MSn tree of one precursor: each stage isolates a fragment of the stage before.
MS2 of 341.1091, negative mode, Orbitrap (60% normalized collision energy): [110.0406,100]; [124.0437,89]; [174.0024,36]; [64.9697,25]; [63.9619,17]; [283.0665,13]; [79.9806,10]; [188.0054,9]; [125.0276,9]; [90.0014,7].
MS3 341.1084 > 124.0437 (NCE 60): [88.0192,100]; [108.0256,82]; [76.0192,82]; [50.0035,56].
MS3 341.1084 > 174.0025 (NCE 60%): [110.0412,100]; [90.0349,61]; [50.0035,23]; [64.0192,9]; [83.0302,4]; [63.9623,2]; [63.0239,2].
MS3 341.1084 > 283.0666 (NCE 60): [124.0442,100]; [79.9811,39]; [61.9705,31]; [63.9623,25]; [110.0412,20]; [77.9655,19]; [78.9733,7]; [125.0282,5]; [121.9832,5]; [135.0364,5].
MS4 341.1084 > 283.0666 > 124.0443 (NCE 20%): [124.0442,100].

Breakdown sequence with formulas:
C14H18FN4O3S- -(C11H8FN3O)-> C3H10NO2S-
C14H18FN4O3S- -(C5H14FN3O2)-> C9H4NOS-
C14H18FN4O3S- -(C3H6O)-> C11H12FN4O2S- -(C8H2FN3)-> C3H10NO2S-
Which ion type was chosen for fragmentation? [M-H]-
Which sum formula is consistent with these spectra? C14H19FN4O3S
Deduced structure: CC(CO)NS(=O)(=O)c1cc(F)ccc1NCc1ccn(C)n1
